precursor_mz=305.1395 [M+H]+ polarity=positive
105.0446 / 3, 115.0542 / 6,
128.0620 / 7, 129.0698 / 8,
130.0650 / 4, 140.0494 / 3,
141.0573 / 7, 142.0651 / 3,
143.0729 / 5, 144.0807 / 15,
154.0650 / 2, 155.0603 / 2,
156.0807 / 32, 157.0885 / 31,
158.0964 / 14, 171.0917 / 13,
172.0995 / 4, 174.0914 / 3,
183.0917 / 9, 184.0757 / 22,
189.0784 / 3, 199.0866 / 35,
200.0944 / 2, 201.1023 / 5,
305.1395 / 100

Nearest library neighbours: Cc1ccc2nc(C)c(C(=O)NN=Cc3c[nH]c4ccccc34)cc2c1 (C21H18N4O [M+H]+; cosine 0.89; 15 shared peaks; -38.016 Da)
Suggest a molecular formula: C18H16N4O
Note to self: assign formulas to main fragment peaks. 199.0866 C12H11N2O+, 184.0757 C12H10NO+, 157.0885 C11H11N+, 156.0807 C11H10N+, 144.0807 C10H10N+
Identify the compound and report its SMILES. Cc1ccc2nc(C)c(C(=O)NN=Cc3cccnc3)cc2c1
What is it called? 2,6-dimethyl-N'-(3-pyridinylmethylene)-3-quinolinecarbohydrazide
MS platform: Orbitrap ID-X, MSn scans merged into one pseudo-MS2
Collision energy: stepped or merged NCE 20/40/45/60
